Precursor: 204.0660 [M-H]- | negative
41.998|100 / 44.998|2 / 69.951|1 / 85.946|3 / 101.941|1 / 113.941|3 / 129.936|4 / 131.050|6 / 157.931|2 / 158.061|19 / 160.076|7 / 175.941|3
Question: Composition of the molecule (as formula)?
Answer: C11H11NO3
Question: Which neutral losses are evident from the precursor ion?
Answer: CO2 (carbon dioxide) to 160.076; CH2O2 (formic acid (or H2O + CO)) to 158.061
Question: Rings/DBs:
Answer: 7
Question: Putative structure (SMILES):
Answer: O=C1CC(C(=O)O)(c2ccccc2)CN1
Question: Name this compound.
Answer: 5-oxo-3-phenylpyrrolidine-3-carboxylic acid
Question: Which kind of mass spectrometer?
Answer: Orbitrap ID-X, MSn scans merged into one pseudo-MS2
Question: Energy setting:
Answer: NCE 15/20/40/60 merged
